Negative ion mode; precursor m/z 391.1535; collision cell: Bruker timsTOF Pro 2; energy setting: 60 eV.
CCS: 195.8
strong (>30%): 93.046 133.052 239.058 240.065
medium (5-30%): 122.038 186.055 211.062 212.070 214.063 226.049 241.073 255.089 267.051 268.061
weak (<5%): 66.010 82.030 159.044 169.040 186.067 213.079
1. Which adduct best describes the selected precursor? [M-H]-
2. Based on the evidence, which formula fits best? C20H20N6O3
3. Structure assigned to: 7-(3,4-dimethoxyphenyl)-5-methyl-N-(pyridin-2-yl)-4H,7H-[1,2,4]triazolo[1,5-a]pyrimidine-6-carboxamide
4. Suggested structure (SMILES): COc1ccc(C2C(C(=O)Nc3ccccn3)=C(C)Nc3ncnn32)cc1OC
